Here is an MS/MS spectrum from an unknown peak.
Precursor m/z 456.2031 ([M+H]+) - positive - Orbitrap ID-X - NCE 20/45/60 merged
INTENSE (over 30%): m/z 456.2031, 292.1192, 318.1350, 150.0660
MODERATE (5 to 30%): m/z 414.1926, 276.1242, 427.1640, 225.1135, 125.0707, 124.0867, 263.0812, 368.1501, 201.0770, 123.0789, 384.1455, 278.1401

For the [M+H]+ case the neutral comes to 456.2031 - 1.0073 = 455.1958 Da.
Candidate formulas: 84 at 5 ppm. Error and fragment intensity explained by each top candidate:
C26H25N5O3 +0.2 ppm, 100%
C19H30F4N3O3P -0.6 ppm, 93%
C20H30ClF4N3O2 -1.0 ppm, 96%
C21H26ClN9O +2.1 ppm, 100%
C23H26FN5O4 -2.3 ppm, 95%
Equal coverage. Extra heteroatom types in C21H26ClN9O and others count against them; C26H25N5O3 stands (+0.2 ppm, RDBE 17).
Which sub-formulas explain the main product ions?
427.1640 C24H21N5O3+, loss of C2H5
414.1926 C24H24N5O2+, loss of C2H2O
384.1455 C22H18N5O2+, loss of C4H8O
368.1501 C22H18N5O+, loss of C4H8O2
318.1350 C18H16N5O+, loss of C8H10O2
292.1192 C16H14N5O+, loss of C10H12O2
276.1242 C16H14N5+, loss of C10H12O3
Product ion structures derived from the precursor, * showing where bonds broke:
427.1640 *Oc1cc(C2CC(=O)Nc3c2c(-c2ccccc2)nn3-c2nc(C)cc(C)n2)ccc1O
414.1926 *Nc1c(C(*)c2ccc(O)c(OCC)c2)c(-c2ccccc2)nn1-c1nc(C)cc(C)n1
318.1350 *C1CC(=O)Nc2c1c(-c1ccccc1)nn2-c1nc(C)cc(C)n1
292.1192 *C(=O)Nc1c(*)c(-c2ccccc2)nn1-c1nc(C)cc(C)n1
Annotation: CCOc1cc(C2CC(=O)Nc3c2c(-c2ccccc2)nn3-c2nc(C)cc(C)n2)ccc1O, C26H25N5O3
Exact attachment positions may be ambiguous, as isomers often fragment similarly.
